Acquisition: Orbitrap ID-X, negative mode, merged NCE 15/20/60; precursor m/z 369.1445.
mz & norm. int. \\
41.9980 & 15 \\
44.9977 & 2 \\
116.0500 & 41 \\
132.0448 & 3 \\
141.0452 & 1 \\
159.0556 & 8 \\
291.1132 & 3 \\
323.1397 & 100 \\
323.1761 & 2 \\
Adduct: [M+HCOO]-
Neutral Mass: 324.1474
Candidate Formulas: C19H20N2O3 (-3.4 ppm), C13H25ClN2O5 (+3.4 ppm), C15H16N8O (+4.9 ppm); 22 CHNOPSFCl formulas within 5 ppm
Formula: C19H20N2O3
Groups: amide; methoxy; benzene ring; indole
Smiles: COc1cccc(C(CNC(=O)c2cc3ccccc3[nH]2)OC)c1
